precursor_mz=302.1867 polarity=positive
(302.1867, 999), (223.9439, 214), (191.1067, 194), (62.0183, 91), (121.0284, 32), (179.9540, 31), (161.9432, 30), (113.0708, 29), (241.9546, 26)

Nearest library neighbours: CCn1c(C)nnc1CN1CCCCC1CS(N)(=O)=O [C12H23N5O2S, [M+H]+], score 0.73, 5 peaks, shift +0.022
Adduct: [M+H]+
Empirical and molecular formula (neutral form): C17H23N3O2
Predicted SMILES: n1c(C)cc(NC(=O)c2ccc(OCCCCC)cc2)n1C
Which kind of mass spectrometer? Orbitrap ID-X
CE: 20% (normalized)
